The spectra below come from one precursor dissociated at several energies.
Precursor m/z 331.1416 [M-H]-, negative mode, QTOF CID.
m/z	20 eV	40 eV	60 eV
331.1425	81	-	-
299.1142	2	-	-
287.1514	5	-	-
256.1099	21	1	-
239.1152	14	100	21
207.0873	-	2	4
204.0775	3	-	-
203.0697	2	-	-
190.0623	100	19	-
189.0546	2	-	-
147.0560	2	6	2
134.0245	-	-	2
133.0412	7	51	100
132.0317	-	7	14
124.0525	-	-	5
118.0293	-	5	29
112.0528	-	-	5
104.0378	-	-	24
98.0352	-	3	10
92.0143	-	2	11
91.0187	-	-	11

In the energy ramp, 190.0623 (C9H8N3O2-) starts as the base peak and 133.0412 (C7H5N2O-) ends as it.
fragments: 256.1099 C14H14N3O2-, 239.1152 C10H15N4O3-, 190.0623 C9H8N3O2-, 133.0412 C7H5N2O-, 104.0378 C6H4N2-, 98.0352 C3H4N3O-, 91.0187 C6H3O-
formula: C16H20N4O4
smiles: COC(=O)N1CCC(NCc2nc(-c3cccc(O)c3)no2)CC1
